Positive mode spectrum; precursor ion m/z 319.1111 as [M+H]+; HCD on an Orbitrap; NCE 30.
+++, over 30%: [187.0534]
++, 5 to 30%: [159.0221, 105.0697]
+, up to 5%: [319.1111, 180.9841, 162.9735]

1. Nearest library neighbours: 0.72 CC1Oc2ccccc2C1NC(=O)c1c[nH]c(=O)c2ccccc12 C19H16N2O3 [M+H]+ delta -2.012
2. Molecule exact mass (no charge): 318.1038
3. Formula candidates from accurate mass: C16H18N2O3S (0.0 ppm), C14H20FO5P (+1.8 ppm), C11H13F3N6O2 (-4.4 ppm); 33 CHNOPSFCl formulas within 5 ppm
4. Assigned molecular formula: C16H18N2O3S
5. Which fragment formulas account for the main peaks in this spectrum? 187.0534 C7H11N2O2S+; 159.0221 C5H7N2O2S+; 105.0697 C8H9+
6. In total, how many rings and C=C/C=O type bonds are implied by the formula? 9
7. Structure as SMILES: Cc1nc(NC(=O)CCc2ccccc2)sc1C(=O)OCC
